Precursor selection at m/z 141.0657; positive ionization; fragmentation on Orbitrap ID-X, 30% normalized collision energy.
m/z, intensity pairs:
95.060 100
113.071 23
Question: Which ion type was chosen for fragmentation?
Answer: [M+H]+
Question: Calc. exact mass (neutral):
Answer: 140.0586
Question: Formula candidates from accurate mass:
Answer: C6H8N2O2 (-1.1 ppm)
Question: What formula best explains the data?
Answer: C6H8N2O2
Question: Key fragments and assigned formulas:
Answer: 113.071 C5H9N2O+; 95.060 C5H7N2+
Question: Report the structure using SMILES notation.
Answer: Cc1cc(CC(=O)O)n[nH]1
